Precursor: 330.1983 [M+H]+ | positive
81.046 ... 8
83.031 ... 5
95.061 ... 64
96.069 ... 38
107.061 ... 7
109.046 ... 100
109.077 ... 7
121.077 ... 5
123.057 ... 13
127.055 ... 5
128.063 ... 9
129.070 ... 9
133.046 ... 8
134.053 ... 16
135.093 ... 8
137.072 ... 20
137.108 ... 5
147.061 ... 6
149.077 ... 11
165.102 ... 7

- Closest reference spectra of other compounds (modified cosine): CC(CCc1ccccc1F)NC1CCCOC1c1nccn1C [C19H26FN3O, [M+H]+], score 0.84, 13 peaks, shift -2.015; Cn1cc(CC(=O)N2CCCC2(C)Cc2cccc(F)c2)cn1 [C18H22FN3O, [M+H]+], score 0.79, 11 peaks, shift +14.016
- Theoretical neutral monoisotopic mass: 329.1903
- From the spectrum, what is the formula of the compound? C19H24FN3O
- Are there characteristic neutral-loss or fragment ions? 109.046 = fluorobenzyl
- Rings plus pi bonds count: 9
- What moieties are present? secondary amine, benzene ring, imidazole, aryl fluoride
- Identify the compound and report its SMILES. Cn1ccnc1C1OCCCC1NC1CC(c2ccc(F)cc2)C1
- MS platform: Bruker timsTOF Pro 2
- Which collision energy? 60 eV
- CCS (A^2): 179.6
